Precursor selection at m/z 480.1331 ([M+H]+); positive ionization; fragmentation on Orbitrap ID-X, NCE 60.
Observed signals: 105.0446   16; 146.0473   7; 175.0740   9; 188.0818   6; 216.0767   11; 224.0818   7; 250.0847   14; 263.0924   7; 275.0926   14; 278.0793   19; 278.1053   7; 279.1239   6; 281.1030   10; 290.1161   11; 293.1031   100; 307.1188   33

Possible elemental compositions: C21H29ClF2NO3PS (-0.9 ppm), C23H21N5O5S (-1.1 ppm), C17H20F3N5O8 (-1.2 ppm), C16H28Cl2F5NO5 (-1.3 ppm), C17H24Cl2FN7O4 (+1.5 ppm); 177 CHNOPSFCl formulas within 5 ppm
So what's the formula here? C23H21N5O5S
Loss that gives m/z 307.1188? C6H7NO3S
Sum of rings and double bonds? 16
Ontology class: Diazines / Pyrimidines and pyrimidine derivatives
Report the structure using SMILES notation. COc1ccccc1Oc1c(NS(=O)(=O)c2ccc(C)cn2)nc(-c2ccncc2)nc1OC
What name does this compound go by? Avosentan
